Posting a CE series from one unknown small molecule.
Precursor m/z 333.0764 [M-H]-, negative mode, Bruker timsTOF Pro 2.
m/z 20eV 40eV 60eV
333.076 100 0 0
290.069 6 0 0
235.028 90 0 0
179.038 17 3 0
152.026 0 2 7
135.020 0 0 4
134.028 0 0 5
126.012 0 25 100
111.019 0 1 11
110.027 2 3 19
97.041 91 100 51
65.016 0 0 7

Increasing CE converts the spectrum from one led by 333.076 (C15H14ClN4O3-) to one led by 126.012 (C6H5ClN-).
- Fragment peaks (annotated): 235.028 C11H8ClN2O2-; 179.038 C9H8ClN2-; 126.012 C6H5ClN-; 111.019 C4H3N2O2-; 110.027 C5H4NO2-; 97.041 C4H5N2O-
- Formula: C15H15ClN4O3
- Identified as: 1-[1-(4-chlorophenyl)-2-oxopyrrolidin-3-yl]-3-(3-methyl-1,2-oxazol-5-yl)urea
- 2D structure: c1(C)cc(NC(=O)NC2CCN(c3ccc(Cl)cc3)C2=O)on1
